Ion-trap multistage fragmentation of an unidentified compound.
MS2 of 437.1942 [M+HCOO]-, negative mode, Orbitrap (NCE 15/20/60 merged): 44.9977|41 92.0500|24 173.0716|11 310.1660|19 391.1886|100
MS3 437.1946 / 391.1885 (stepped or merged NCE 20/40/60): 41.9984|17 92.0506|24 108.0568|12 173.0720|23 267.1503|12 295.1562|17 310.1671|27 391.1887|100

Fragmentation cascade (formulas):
C22H25N6O4-, minus CH2O2 gives C21H23N6O2-
{"formula": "C21H24N6O2", "smiles": "Cc1ccc(N2CCCC(NC(=O)c3ccc(-n4c(C)c[nH]c4=O)cc3)C2)nn1"}
